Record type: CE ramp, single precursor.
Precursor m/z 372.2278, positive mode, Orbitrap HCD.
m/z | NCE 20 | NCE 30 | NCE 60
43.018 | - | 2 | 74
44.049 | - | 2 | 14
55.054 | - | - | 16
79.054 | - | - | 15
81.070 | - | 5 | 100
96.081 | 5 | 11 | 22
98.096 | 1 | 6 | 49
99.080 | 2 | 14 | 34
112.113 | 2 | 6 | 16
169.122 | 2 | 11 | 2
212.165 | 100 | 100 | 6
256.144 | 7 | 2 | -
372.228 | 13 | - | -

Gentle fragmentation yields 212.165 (C12H22NO2+) as the main ion, while stronger fragmentation makes 81.070 (C6H9+) the main ion.
Adduct	[M+H]+
Fragments	212.165 C12H22NO2+, 169.122 C10H17O2+, 112.113 C7H14N+, 99.080 C6H11O+, 98.096 C6H12N+, 96.081 C6H10N+, 81.070 C6H9+, 79.054 C6H7+
Formula	C21H29N3O3
Smiles	Cc1ccc(-c2nnc(CN3CCC(OCC4CCCCO4)CC3)o2)cc1
